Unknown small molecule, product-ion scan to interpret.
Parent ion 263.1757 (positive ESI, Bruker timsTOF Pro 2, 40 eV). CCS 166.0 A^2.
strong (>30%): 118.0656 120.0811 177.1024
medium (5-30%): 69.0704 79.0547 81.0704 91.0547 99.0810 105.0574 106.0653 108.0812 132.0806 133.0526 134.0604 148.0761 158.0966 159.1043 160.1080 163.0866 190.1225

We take [M+H]+, so the intact neutral weighs 263.1757 - 1.0073 = 262.1684 Da.
At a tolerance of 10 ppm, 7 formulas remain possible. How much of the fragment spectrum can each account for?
C15H22N2O2 +1.1 ppm, 98%
C8H22N8S -1.5 ppm, 14%
C10H23ClN6 +4.4 ppm, 29%
C8H19FN8O +7.0 ppm, 48%
On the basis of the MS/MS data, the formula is C15H22N2O2 (+1.1 ppm; 6 rings and double bonds).
Which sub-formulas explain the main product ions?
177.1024 C10H13N2O+, loss of C5H10O
134.0604 C8H8NO+, loss of C7H15NO
120.0811 C8H10N+, loss of C7H13NO2
118.0656 C8H8N+, loss of C7H15NO2
108.0812 C7H10N+, loss of C8H13NO2
106.0653 C7H8N+, loss of C8H15NO2
91.0547 C7H7+, loss of C8H16N2O2
Our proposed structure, C(CNc1cccc(C(=O)NC)c1C)C1CCOC1, matches the formula C15H22N2O2.
